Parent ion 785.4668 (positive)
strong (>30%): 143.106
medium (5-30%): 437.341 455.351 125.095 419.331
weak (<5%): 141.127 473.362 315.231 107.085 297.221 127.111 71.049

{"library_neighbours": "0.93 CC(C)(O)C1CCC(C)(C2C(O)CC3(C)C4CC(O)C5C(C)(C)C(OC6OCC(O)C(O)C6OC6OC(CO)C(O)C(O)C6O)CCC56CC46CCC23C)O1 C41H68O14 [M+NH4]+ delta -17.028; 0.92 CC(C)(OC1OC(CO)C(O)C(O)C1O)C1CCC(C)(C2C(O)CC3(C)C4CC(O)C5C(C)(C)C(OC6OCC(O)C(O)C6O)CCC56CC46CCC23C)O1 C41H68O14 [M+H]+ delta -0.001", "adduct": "[M+H]+", "formula": "C41H68O14", "class": "Steroidal glycosides", "name": "Astragaloside IV", "smiles": "CC(C)(O)C1CCC(C)(C2C(O)CC3(C)C4CC(OC5OC(CO)C(O)C(O)C5O)C5C(C)(C)C(OC6OCC(O)C(O)C6O)CCC56CC46CCC23C)O1", "main_family": "Fabaceae", "instrument": "Orbitrap ID-X", "collision_energy": "NCE 15%"}
